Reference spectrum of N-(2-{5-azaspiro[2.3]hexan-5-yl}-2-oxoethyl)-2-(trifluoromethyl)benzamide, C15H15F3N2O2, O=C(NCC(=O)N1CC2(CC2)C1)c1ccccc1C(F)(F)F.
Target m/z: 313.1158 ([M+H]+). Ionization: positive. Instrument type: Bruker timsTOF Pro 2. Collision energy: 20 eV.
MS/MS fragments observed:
67.0549 : 98 [C5H7+]; 84.0812 : 999 [C5H10N+]; 96.0809 : 26 [C6H10N+]; 124.0760 : 71 [C7H10NO+]; 173.0210 : 941 [C8H4F3O+]; 202.0477 : 317 [C9H7F3NO+]; 230.0427 : 267 [C10H7F3NO2+]; 295.1054 : 48 [C15H14F3N2O+]; 313.1164 : 76 [C15H16F3N2O2+]
CCS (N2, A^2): 167.9
